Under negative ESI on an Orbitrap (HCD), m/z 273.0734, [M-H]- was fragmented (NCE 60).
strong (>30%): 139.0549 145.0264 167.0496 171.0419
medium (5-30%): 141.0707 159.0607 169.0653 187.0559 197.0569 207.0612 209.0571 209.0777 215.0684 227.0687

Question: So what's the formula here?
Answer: C13H13F3O3
Question: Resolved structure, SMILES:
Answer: O=C(O)C1(c2cccc(C(F)(F)F)c2)CCOCC1
Question: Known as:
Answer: 4-[3-(trifluoromethyl)phenyl]oxane-4-carboxylic acid
